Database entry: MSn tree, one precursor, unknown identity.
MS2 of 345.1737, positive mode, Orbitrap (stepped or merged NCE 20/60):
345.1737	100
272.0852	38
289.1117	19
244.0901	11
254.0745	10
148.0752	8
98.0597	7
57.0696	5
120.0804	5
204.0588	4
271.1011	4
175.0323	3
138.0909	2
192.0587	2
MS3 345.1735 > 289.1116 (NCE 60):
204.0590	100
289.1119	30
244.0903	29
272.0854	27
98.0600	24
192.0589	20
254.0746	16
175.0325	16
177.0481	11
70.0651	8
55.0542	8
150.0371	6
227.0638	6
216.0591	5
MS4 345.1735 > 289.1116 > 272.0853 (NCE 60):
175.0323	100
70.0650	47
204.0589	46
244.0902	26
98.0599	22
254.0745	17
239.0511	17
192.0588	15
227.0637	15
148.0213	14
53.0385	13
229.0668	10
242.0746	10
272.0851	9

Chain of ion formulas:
C18H25N4OS+ -(C4H8)-> C14H17N4OS+ -(H3N)-> C14H14N3OS+
Ionized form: [M+H]+. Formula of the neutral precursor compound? C18H24N4OS. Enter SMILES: CC(C)(C)NC(=O)C1CCN(c2ncnc3sc4c(c23)CCC4)C1.
